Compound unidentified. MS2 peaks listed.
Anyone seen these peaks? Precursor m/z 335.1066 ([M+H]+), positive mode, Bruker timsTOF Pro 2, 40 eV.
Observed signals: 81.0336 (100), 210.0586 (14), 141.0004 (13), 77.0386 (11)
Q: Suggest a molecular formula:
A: C16H18N2O4S
Q: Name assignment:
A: 1-(benzenesulfonyl)-N-[(furan-2-yl)methyl]pyrrolidine-2-carboxamide
Q: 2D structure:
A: c1cccc(S(=O)(=O)N2CCCC2C(=O)NCc2ccco2)c1
